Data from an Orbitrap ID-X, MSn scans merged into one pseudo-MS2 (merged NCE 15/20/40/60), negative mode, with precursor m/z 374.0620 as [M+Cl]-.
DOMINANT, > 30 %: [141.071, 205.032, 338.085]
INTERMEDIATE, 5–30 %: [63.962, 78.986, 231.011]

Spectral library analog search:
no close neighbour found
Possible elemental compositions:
C17H19F2NS2 (-0.3 ppm), C19H17NO3S (-0.9 ppm), C13H16F3NO6 (-1.1 ppm), C13H18N5O2PS (+2.1 ppm); 36 CHNOPSFCl formulas within 5 ppm
So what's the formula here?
C19H17NO3S
Structure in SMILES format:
Cc1cccc(NC(=O)CS(=O)(=O)c2ccc3ccccc3c2)c1
